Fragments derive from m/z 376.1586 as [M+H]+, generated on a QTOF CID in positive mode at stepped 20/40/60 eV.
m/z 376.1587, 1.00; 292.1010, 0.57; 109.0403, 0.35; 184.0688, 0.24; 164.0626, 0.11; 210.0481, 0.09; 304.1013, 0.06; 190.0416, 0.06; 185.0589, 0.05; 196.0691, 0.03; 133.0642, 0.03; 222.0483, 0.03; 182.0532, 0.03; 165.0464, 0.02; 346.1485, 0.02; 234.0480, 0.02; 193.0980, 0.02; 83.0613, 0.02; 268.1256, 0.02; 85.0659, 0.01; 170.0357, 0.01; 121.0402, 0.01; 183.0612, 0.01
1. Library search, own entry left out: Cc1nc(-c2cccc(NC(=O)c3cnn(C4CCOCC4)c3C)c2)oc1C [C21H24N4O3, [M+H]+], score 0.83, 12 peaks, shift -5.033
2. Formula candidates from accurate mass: C15H28F3NO2S2 (-0.1 ppm), C18H19F2N5O2 (+1.7 ppm), C11H30N5O3PS2 (-3.9 ppm), C11H25N3O11 (+6.4 ppm), C20H22FNO5 (+8.3 ppm); 83 CHNOPSFCl formulas within 10 ppm
3. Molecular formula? C18H19F2N5O2
4. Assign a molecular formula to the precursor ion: C18H20F2N5O2+
5. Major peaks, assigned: 304.1013 C14H12F2N5O+, 292.1010 C13H12F2N5O+, 210.0481 C9H6F2N3O+, 190.0416 C9H5FN3O+, 184.0688 C8H8F2N3+
6. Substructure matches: amide, benzene ring, imidazole, pyrazole
7. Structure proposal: C1COCCC1n1ncc(C(=O)Nc2ccc3[nH]c(C(F)F)nc3c2)c1C
